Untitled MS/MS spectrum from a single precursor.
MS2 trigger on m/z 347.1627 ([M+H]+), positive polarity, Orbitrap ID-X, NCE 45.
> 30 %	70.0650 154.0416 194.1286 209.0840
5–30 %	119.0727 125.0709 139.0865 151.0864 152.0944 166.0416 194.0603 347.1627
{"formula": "C18H23ClN4O", "smiles": "CC(C)c1nc(=O)cc(CN2CCN(c3ccccc3Cl)CC2)[nH]1"}
